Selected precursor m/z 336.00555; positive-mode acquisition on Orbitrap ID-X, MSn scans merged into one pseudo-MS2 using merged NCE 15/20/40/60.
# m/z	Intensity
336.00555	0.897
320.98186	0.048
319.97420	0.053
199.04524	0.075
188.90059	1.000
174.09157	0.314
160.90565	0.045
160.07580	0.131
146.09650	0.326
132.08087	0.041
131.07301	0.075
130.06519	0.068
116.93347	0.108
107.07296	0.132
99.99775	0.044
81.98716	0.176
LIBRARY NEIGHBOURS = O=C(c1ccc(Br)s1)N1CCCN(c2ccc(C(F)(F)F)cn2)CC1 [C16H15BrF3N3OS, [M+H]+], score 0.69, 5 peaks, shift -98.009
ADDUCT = [M+H]+
FORMULA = C15H14BrNOS
FRAGMENTS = 188.90059 C5H2BrOS+; 174.09157 C11H12NO+; 160.07580 C10H10NO+; 146.09650 C10H12N+; 131.07301 C9H9N+; 130.06519 C9H8N+; 107.07296 C7H9N+; 81.98716 C4H2S+
SMILES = CN(C)c1ccc(C=CC(=O)c2ccc(Br)s2)cc1
